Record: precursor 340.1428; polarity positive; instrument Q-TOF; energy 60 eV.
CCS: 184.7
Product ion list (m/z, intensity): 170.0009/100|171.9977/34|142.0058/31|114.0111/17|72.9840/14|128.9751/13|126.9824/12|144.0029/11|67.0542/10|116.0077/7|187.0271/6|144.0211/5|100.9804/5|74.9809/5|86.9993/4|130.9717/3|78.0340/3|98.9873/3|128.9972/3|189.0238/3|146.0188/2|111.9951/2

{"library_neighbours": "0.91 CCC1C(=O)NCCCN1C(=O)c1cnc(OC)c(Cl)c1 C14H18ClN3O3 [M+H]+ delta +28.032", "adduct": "[M+H]+", "formula": "C16H22ClN3O3", "fragments": "170.0009 C7H5ClNO2+; 142.0058 C6H5ClNO+; 114.0111 C5H5ClN+", "smiles": "COc1ncc(C(=O)NC2CCCC2N2CCC(O)C2)cc1Cl"}
